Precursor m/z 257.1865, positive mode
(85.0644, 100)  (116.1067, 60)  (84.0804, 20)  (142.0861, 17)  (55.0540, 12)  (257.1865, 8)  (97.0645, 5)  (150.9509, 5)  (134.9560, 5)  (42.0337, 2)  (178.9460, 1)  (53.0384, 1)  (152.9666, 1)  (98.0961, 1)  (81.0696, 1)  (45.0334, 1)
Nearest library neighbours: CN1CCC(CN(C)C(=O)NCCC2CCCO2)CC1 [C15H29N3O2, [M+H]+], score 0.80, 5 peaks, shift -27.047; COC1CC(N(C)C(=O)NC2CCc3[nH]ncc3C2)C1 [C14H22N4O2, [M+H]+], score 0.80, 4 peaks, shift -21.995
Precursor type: [M+H]+
How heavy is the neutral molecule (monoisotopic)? 256.1787
Formulas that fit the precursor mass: C13H24N2O3 (+2.1 ppm)
Q: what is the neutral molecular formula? C13H24N2O3
Which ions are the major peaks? 116.1067 C6H14NO+; 85.0644 C5H9O+; 84.0804 C5H10N+
Degree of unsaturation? 3
Proposed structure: C1CCOCC1CNC(=O)N(C)C1CC(OC)C1
Instrument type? Orbitrap ID-X
Which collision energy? 30% (normalized)
